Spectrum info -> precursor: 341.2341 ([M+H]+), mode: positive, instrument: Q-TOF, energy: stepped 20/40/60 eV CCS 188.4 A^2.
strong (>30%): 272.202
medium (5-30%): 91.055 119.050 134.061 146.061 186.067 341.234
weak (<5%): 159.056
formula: C20H28N4O
smiles: CCC1(CC)CCCN(C(=O)c2ccccc2Cn2cncn2)CC1
